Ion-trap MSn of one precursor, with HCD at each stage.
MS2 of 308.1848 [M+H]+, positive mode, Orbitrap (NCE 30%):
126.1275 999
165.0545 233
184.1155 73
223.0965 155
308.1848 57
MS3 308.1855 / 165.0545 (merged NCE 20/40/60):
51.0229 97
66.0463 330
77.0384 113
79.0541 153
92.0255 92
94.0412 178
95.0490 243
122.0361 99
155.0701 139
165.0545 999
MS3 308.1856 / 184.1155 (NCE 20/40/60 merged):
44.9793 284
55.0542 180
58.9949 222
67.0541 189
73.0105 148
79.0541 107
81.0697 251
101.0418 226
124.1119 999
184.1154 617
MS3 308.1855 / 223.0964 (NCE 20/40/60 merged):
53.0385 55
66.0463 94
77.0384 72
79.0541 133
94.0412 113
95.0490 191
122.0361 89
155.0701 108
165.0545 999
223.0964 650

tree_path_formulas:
C17H26NO4+, minus C8H17NO gives C9H9O3+
C17H26NO4+, minus C5H11N gives C12H15O4+
Question: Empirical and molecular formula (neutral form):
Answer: C17H25NO4
Question: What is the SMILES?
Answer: COc1ccc(C(=O)OC(C)CN2CCCCC2)cc1OC
